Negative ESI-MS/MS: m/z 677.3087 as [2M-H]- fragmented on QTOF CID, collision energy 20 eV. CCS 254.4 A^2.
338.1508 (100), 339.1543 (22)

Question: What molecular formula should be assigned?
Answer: C19H21N3O3
